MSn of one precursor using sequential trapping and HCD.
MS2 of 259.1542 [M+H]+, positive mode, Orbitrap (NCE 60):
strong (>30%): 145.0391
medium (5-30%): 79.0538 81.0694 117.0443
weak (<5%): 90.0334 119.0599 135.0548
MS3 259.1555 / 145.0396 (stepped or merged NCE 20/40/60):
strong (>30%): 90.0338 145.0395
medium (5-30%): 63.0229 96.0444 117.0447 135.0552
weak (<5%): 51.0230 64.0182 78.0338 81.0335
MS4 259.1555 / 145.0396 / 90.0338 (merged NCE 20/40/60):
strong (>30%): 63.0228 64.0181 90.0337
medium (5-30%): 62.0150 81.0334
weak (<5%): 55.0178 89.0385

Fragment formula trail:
C14H19N4O+, minus C6H14N2 gives C8H5N2O+, minus C2HNO gives C6H4N+
formula	C14H18N4O
smiles	NC1CCC(NC(=O)c2cnn3ccccc23)CC1
